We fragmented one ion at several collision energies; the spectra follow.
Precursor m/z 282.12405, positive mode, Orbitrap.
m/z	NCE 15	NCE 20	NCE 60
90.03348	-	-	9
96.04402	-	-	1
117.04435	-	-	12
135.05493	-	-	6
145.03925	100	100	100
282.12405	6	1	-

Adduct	[M+H]+
Fragments	145.03925 C8H5N2O+; 117.04435 C7H5N2+
Formula	C16H15N3O2
Smiles	COc1cc(C)ccc1NC(=O)c1cnn2ccccc12
